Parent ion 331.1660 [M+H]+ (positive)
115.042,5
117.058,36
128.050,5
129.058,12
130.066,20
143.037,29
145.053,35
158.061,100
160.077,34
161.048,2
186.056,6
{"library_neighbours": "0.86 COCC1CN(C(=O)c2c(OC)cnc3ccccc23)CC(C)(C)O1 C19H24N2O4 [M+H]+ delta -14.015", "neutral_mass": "330.1580", "formula": "C18H22N2O4", "smiles": "COc1cnc2ccccc2c1C(=O)N(C)CC1(O)CCOCC1", "instrument": "Bruker timsTOF Pro 2", "collision_energy": "60 eV", "ccs": "179.8"}
